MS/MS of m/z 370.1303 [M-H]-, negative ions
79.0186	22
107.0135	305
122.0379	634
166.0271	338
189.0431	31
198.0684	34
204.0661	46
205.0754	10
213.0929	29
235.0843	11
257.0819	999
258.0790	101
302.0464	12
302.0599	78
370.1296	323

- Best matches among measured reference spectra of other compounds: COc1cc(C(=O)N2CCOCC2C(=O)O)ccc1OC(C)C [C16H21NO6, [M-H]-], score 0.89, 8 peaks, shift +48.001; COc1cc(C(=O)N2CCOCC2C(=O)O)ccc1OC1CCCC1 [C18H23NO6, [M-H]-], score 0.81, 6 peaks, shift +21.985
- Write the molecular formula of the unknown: C20H21NO6
- What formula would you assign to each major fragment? 258.0790 C14H12NO4-; 204.0661 C11H10NO3-; 198.0684 C13H10O2-; 189.0431 C10H7NO3-; 122.0379 C7H6O2-
- IHD? 11
- Identified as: 4-[4-(benzyloxy)-3-methoxybenzoyl]morpholine-3-carboxylic acid
- Propose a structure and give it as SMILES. COc1cc(C(=O)N2CCOCC2C(=O)O)ccc1OCc1ccccc1
- Which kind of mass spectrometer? Bruker timsTOF Pro 2
- Which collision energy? stepped 20/40/60 eV
- Collision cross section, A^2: 187.7
